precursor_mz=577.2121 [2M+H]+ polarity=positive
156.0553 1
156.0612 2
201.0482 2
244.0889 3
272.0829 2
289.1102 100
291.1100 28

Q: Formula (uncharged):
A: C16H17ClN2O
Q: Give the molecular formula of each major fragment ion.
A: 289.1102 C16H18ClN2O+, 244.0889 C15H15ClN+
Q: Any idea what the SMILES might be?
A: O=C(C(N)c1ccccc1)N(C)Cc1ccccc1Cl
Q: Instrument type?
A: Bruker timsTOF Pro 2
Q: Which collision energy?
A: 20 eV
Q: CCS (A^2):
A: 229.8
